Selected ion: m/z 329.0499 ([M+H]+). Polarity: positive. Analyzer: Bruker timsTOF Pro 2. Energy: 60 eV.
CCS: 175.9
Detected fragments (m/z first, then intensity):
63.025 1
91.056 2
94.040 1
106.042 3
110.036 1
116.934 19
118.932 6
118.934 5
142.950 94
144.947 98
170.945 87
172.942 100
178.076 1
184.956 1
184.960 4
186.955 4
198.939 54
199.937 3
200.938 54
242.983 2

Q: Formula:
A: C13H17BrN2O3
Q: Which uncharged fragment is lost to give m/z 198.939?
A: C6H14N2O
Q: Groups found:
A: amide, benzene ring, aryl bromide
Q: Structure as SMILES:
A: CC(C)Oc1cc(Br)cc(C(=O)NCCC(N)=O)c1
